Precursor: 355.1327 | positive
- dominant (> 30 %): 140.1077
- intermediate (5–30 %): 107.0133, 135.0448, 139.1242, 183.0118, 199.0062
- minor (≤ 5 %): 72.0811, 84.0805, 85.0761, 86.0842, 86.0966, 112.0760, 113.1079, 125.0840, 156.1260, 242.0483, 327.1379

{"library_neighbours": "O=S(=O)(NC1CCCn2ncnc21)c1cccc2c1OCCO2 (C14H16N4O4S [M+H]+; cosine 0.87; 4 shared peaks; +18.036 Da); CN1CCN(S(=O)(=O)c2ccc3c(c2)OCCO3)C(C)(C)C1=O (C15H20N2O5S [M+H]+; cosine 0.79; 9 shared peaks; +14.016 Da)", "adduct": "[M+H]+", "neutral_mass": "354.1249", "formula": "C16H22N2O5S", "precursor_ion": "C16H23N2O5S+", "smiles": "CCN1CCN(S(=O)(=O)c2cccc3c2OCCO3)C(C)(C)C1=O", "instrument": "Bruker timsTOF Pro 2", "collision_energy": "40 eV", "ccs": "174.6"}
